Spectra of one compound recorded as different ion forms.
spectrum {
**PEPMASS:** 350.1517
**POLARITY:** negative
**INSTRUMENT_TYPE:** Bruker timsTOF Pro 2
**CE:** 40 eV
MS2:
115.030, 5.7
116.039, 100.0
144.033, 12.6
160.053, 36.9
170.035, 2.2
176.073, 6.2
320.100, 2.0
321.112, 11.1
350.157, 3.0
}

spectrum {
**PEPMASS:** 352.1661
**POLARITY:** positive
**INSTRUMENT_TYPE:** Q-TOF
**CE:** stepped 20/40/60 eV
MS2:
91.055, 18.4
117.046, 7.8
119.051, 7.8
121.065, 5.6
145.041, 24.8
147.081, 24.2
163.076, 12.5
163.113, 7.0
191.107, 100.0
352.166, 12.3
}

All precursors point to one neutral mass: 351.1590 from 350.1517 as [M-H]-, 351.1588 from 352.1661 as [M+H]+.
{"formula": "C20H21N3O3", "fragments": "from the [M-H]- precursor, 321.112 C18H15N3O3-; 176.073 C10H10NO2-; 160.053 C8H6N3O-; 144.033 C8H4N2O-; 116.039 C7H4N2-", "smiles": "CCOc1cc2c(cc1CNC(=O)c1ccc3[nH]cnc3c1)OC(C)C2"}
